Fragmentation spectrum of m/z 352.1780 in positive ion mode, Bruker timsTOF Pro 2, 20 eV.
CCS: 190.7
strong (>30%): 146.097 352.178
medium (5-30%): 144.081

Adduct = [M+H]+
Formula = C19H21N5O2
Smiles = Cc1oc(-c2cnn(C)c2)nc1C(=O)NC1CN(C)Cc2ccccc21
